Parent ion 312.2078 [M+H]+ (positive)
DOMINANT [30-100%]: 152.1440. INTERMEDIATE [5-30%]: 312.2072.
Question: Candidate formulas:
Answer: C16H26FN3O2 (-1.2 ppm), C19H25N3O (+2.4 ppm), C17H30NO2P (-2.9 ppm), C15H31ClFNO2 (-7.1 ppm), C12H22FN9 (+7.4 ppm); 15 CHNOPSFCl formulas within 10 ppm
Question: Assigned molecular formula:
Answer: C19H25N3O
Question: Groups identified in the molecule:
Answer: tertiary amine, benzene ring, pyrrolidine
Question: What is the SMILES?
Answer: CC1CC2CCCCC2N1Cc1nnc(Cc2ccccc2)o1
Question: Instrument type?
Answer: Bruker timsTOF Pro 2
Question: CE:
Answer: 20 eV
Question: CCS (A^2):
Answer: 178.5
